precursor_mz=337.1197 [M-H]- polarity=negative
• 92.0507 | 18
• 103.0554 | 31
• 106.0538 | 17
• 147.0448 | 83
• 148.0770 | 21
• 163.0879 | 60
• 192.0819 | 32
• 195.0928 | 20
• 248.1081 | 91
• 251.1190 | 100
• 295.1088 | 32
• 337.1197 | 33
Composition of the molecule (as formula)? C19H18N2O4. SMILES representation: CCC(=O)Nc1ccc(NC(=O)CC2OC(=O)c3ccccc32)cc1. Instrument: Orbitrap ID-X, MSn scans merged into one pseudo-MS2. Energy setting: stepped or merged NCE 20/30/40/60.
